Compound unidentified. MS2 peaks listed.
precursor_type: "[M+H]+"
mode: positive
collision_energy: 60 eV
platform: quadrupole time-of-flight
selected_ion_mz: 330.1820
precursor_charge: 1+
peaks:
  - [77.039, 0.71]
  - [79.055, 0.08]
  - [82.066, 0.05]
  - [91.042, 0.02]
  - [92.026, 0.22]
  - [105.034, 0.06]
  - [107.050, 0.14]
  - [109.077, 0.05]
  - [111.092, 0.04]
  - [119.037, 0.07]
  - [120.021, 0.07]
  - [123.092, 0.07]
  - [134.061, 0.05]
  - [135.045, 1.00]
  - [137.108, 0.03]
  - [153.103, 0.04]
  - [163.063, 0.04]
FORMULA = C18H23N3O3
NAME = 4-(2-methoxybenzoyl)-3-(1,3,5-trimethyl-1H-pyrazol-4-yl)morpholine
SMILES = COc1ccccc1C(=O)N1CCOCC1c1c(C)nn(C)c1C
